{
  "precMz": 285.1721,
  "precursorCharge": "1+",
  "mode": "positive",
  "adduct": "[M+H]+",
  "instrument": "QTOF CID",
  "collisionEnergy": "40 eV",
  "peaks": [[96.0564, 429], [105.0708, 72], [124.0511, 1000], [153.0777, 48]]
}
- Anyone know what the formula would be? C16H20N4O
- What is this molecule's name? 1-(3,3-dimethyl-2-phenylazetidin-1-yl)-2-(3-methyl-1H-1,2,4-triazol-5-yl)ethan-1-one
- Propose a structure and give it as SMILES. Cc1n[nH]c(CC(=O)N2CC(C)(C)C2c2ccccc2)n1
